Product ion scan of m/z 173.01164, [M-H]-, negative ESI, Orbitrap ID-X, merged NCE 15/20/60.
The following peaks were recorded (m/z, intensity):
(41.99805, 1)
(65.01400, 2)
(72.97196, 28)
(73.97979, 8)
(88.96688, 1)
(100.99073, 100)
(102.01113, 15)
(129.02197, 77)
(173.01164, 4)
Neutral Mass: 174.0196
Precursor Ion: C6H6ClN2O2-
Fragments: 129.02197 C5H6ClN2-; 100.99073 C3H2ClN2-
Neutral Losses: CO2 (carbon dioxide) to 129.02197
Formula: C6H7ClN2O2
Rdbe: 4
Groups: carboxylic acid, pyrazole, aryl chloride
Name: 4-Chloro-1-ethyl-1H-pyrazole-5-carboxylic acid
Smiles: CCn1ncc(Cl)c1C(=O)O
